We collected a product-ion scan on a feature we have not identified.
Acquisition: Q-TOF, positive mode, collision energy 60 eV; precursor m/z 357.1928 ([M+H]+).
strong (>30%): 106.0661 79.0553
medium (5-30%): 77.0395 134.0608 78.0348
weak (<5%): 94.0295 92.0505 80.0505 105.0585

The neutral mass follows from [M+H]+ as 357.1928 - 1.0073 = 356.1855 Da.
50 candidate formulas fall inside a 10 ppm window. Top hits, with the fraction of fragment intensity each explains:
C12H24N10OS 0.0 ppm, 100%
C16H25FN4O4 -1.3 ppm, 100%
C19H24N4O3 +1.9 ppm, 100%
Candidate C19H24N4O3 preferred (+1.9 ppm, RDBE 10); candidates such as C12H24N10OS achieve the same coverage only with more heteroatom kinds.
Taking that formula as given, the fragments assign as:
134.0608 C8H8NO+, loss of C11H17N3O2
106.0661 C7H8N+, loss of C12H17N3O3
94.0295 C5H4NO+, loss of C14H21N3O2
92.0505 C6H6N+, loss of C13H19N3O3
79.0553 C6H7+, loss of C13H18N4O3
78.0348 C5H4N+, loss of C14H21N3O3
77.0395 C6H5+, loss of C13H20N4O3
Bond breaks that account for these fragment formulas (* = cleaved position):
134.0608 *C(=O)c1cccn1C1CC1
106.0661 *c1cccn1C1CC1
94.0295 *C(=O)c1cccn1*
Verdict: O=C(NCC1CC(c2nc(C3CC3)no2)CC1O)c1cccn1C1CC1 (formula C19H24N4O3).
